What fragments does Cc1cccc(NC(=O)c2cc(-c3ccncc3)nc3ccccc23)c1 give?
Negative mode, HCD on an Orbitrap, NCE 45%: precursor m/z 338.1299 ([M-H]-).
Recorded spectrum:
204.068 9
205.076 100
223.087 13
